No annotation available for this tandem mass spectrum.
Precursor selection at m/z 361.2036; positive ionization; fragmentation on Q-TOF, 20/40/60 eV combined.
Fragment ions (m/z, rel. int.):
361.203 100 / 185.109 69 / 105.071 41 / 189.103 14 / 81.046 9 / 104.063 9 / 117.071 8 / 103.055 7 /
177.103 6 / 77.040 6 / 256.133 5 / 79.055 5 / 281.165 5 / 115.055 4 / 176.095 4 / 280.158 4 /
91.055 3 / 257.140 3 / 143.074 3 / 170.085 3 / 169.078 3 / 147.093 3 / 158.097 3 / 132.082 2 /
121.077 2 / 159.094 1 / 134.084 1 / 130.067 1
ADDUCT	[M+H]+
FRAGMENTS	189.103 C11H13N2O+; 185.109 C12H13N2+; 177.103 C10H13N2O+; 117.071 C9H9+; 105.071 C8H9+; 104.063 C8H8+; 103.055 C8H7+; 81.046 C4H5N2+
DIAGNOSTIC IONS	77.040 = phenyl
FORMULA	C22H24N4O
GROUPS	lactam; aniline nitrogen; benzene ring; pyrazole
SMILES	c1cnn(CCc2ccccc2)c1CNc1ccc2c(c1)CCCC(=O)N2
